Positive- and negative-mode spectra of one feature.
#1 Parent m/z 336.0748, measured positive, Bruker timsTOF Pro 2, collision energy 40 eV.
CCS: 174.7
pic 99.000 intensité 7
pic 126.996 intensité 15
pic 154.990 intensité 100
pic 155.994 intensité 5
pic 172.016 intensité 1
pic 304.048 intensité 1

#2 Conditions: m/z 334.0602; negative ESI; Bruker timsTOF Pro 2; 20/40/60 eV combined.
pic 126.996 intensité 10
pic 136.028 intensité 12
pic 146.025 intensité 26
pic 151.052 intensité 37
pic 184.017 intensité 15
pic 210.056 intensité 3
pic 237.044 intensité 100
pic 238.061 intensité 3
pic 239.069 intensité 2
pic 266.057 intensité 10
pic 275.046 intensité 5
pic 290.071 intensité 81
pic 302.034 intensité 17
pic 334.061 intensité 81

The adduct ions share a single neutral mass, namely 335.0675 from 336.0748 as [M+H]+; 335.0675 from 334.0602 as [M-H]-.
Question: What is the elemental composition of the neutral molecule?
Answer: C15H14ClN3O4
Question: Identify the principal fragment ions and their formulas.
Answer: from the [M-H]- precursor, 302.034 C14H9ClN3O3-, 290.071 C14H13ClN3O2-, 184.017 C8H7ClNO2-, 151.052 C7H7N2O2-, 146.025 C8H4NO2-
Question: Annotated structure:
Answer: COC(=O)c1n[nH]c2c1CN(C(=O)c1cc(O)ccc1Cl)CC2
